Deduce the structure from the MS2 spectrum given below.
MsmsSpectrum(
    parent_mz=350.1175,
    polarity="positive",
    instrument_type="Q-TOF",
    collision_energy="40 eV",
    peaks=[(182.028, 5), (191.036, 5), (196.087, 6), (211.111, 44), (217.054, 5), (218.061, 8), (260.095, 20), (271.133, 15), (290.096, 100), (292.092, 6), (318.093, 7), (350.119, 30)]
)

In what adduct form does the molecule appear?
[M+H]+
Mass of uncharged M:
349.1096
Calculated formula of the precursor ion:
C16H20N3O4S+
Exercise: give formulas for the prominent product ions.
318.093 C15H16N3O3S+; 290.096 C14H16N3O2S+; 271.133 C15H17N3O2+
Identify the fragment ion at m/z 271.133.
C15H17N3O2+
Neutral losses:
CH4O (methanol) to 318.093
State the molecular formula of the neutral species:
C16H19N3O4S
How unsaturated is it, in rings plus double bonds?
9
Functional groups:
ester; methoxy; benzene ring
Molecular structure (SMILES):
c1c(-c2nnc3n2CCC(C(=O)OC)CC3)cccc1S(C)(=O)=O
